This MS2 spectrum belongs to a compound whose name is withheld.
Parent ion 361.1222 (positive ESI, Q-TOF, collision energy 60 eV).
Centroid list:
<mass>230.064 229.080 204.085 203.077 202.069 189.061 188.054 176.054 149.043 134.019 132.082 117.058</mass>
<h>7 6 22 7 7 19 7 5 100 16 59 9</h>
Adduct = [M+H]+
Neutral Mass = 360.1144
Precursor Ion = C18H21N2O4S+
Fragments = 230.064 C13H12NOS+, 204.085 C12H14NS+, 203.077 C12H13NS+, 189.061 C11H11NS+, 188.054 C11H10NS+
Formula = C18H20N2O4S
Rdbe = 10
Groups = carboxylic acid, amide, benzene ring, morpholine, thiazole
Smiles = CCc1ccc(-c2nc(C)c(C(=O)N3CCOC(C(=O)O)C3)s2)cc1
Name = 4-[2-(4-ethylphenyl)-4-methyl-1,3-thiazole-5-carbonyl]morpholine-2-carboxylic acid
